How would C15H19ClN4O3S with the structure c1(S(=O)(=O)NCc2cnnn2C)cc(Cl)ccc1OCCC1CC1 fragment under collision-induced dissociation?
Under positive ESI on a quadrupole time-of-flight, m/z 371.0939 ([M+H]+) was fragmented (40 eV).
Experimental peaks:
# Mass;Rel. Int.;label
68.0492;2;
69.0700;2;C5H9+
83.0604;3;
84.0558;29;C3H6N3+
96.0563;27;C4H6N3+
97.0514;19;C3H5N4+
111.0671;55;C4H7N4+
113.0828;100;C4H9N4+
142.9903;4;
174.9623;4;C6H4ClO2S+
175.0286;3;C4H7N4O2S+
303.0309;3;C10H12ClN4O3S+
CCS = 188.7
